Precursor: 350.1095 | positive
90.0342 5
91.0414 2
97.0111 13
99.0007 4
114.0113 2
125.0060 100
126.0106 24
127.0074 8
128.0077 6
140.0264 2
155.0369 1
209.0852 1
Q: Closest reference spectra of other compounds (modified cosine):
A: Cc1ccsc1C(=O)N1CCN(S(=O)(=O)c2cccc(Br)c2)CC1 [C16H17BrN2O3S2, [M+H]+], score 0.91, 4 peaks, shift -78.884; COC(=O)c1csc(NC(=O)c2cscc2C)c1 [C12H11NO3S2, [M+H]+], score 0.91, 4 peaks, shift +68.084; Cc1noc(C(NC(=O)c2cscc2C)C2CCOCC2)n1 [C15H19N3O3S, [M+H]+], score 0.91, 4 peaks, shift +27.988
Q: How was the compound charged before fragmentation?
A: [M+H]+
Q: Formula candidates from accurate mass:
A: C12H23ClF2NO4P (+0.3 ppm), C17H20ClN3OS (+1.9 ppm), C22H17ClFN (-3.2 ppm), C12H20FN5O2S2 (-5.8 ppm); 84 CHNOPSFCl formulas within 10 ppm
Q: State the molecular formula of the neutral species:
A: C17H20ClN3OS
Q: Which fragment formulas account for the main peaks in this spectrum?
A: 125.0060 C6H5OS+; 97.0111 C5H5S+; 90.0342 C6H4N+
Q: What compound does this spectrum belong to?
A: N-{1-[(3-chloropyridin-4-yl)methyl]piperidin-4-yl}-5-methylthiophene-2-carboxamide
Q: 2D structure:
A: Cc1ccc(C(=O)NC2CCN(Cc3ccncc3Cl)CC2)s1
Q: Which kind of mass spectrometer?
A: Bruker timsTOF Pro 2
Q: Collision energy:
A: 60 eV
Q: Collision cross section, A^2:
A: 181.3
